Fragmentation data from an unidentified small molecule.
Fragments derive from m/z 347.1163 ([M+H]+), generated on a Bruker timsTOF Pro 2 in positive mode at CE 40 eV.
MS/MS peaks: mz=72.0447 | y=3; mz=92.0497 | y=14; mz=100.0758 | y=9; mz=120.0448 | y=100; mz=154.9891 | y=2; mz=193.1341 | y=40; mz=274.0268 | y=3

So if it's [M+H]+, the molecule itself is 347.1163 - 1.0073 = 346.1090 Da.
Elemental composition C18H19ClN2O3 (+1.7 ppm, RDBE 10), picked from 91 formulas within 10 ppm.
The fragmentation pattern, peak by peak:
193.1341 C11H17N2O+, loss of C7H3ClO2
120.0448 C7H6NO+, loss of C11H14ClNO2
100.0758 C5H10NO+, loss of C13H10ClNO2
92.0497 C6H6N+, loss of C12H14ClNO3
72.0447 C3H6NO+, loss of C15H14ClNO2
Annotation: CCN(CC)C(=O)c1cccc(NC(=O)c2cc(Cl)ccc2O)c1, C18H19ClN2O3
